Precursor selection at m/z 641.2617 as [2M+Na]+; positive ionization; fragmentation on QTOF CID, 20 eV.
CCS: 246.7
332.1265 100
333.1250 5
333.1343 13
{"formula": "C16H20FNO4"}
